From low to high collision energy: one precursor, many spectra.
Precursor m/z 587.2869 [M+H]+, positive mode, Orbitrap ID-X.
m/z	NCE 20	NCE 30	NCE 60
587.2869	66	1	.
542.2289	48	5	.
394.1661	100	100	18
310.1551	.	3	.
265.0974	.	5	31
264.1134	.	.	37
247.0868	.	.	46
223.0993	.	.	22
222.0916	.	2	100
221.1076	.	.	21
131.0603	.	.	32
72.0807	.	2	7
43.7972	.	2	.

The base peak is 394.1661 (C24H20N5O+) when the collision energy is low and 222.0916 (C15H12NO+) when it is high.
Give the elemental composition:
C34H34N8O2
Which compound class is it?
Anilides
What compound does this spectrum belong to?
PDGFRalpha kinase inhibitor 1
Give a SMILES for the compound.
Cc1ccc(NC(=O)c2ccc(CN(CCN(C)C)C(=O)c3cccnc3)cc2)cc1Nc1nccc(-c2cccnc2)n1
